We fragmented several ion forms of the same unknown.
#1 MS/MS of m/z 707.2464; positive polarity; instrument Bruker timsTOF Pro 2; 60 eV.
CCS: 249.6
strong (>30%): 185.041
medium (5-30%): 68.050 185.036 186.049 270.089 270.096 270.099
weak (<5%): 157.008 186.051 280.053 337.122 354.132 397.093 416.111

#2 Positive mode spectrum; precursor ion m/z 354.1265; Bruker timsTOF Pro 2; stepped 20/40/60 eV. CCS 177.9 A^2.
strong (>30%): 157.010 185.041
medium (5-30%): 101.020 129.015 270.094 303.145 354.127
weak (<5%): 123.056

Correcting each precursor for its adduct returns 353.1196 from 707.2464 as [2M+H]+; 353.1192 from 354.1265 as [M+H]+.
Write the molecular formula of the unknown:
C16H17F2N3O4
Annotate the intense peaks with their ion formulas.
from the [M+H]+ precursor, 270.094 C13H14F2NO3+; 185.041 C9H7F2O2+; 157.010 C7H3F2O2+; 129.015 C6H3F2O+; 101.020 C5H3F2+
What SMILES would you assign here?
CCOc1ccc(F)c(C(=O)N2CC(O)CC2c2nc(C)no2)c1F
